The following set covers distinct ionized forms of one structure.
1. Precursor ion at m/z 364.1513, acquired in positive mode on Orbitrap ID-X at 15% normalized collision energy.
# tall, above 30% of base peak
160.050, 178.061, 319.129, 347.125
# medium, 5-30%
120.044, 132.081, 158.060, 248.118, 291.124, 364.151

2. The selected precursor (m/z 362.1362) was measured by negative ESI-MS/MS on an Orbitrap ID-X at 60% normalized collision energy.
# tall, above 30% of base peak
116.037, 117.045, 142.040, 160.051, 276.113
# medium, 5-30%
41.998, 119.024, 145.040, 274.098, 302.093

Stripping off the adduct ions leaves 363.1440 from 364.1513 as [M+H]+, 363.1435 from 362.1362 as [M-H]-.
{"formula": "C18H17N7O2", "fragments": "from the [M-H]- precursor, 145.040 C8H5N2O-, 41.998 CNO-", "smiles": "NC(=O)C1Cc2ccccc2CN1C(=O)c1cccc(-n2nnnc2N)c1"}
